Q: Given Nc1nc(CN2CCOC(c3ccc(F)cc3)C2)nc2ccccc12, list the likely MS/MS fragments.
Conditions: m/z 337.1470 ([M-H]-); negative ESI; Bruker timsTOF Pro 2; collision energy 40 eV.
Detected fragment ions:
117.047 = 0.264
137.041 = 0.054
157.065 = 1.000
183.068 = 0.172
199.101 = 0.047
213.115 = 0.526
307.139 = 0.035
337.146 = 0.049
Ion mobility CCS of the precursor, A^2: 182.1
